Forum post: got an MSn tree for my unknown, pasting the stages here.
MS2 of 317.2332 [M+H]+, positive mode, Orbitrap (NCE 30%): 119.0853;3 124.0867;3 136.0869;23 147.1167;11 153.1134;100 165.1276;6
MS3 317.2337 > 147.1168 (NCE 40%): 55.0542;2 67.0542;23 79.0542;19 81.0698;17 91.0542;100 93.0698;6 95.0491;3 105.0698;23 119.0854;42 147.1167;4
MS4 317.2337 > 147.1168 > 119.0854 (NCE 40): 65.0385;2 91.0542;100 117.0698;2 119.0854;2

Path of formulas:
C18H29N4O+ -(C7H14N4O)-> C11H15+ -(C2H4)-> C9H11+
{"formula": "C18H28N4O", "smiles": "Cn1nc(C2CC2)nc1CNC1(CO)C2CC3CC(C2)CC1C3"}
